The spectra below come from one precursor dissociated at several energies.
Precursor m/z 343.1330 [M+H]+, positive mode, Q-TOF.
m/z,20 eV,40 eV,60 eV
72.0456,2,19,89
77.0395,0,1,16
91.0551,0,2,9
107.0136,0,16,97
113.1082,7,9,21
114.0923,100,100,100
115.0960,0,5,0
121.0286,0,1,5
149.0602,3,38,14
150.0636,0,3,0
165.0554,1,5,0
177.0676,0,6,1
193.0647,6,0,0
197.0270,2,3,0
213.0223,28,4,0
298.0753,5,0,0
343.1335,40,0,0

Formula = C15H22N2O5S
Smiles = CN(C)C(=O)CCCNS(=O)(=O)c1ccc2c(c1)OCCCO2
Name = 4-(3,4-dihydro-2H-1,5-benzodioxepine-7-sulfonamido)-N,N-dimethylbutanamide
